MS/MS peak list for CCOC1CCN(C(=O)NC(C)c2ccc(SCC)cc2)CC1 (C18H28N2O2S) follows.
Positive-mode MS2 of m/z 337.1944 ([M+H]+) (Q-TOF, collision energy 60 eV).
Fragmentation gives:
strong (>30%): 91.054 [C7H7+] 103.054 [C8H7+] 104.062 [C8H8+] 109.011 [C6H5S+] 135.027 [C8H7S+] 137.042 [C8H9S+] 165.074 [C10H13S+]
medium (5-30%): 77.039 [C6H5+] 78.046 [C6H6+] 84.081 [C5H10N+] 138.041
weak (<5%): 97.011 102.047 [C8H6+] 117.070 123.027 [C7H7S+] 134.019 [C8H6S+]
